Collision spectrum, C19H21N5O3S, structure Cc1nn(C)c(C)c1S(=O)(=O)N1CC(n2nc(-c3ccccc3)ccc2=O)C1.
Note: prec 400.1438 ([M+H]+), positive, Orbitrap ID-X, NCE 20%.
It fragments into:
Strong [30-100%]:
400.143
Medium [5-30%]:
228.080,320.187
Weak [0-5%]:
173.038
